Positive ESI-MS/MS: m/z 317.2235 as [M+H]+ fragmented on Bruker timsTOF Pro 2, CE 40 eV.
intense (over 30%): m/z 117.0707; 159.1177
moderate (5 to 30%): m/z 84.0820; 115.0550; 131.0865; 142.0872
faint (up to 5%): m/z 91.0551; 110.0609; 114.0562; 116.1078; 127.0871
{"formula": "C19H28N2O2", "smiles": "COC1CCN(C(=O)NC2CC(C(C)C)c3ccccc32)CC1", "name": "rac-4-methoxy-N-[(1R,3R)-3-(propan-2-yl)-2,3-dihydro-1H-inden-1-yl]piperidine-1-carboxamide"}
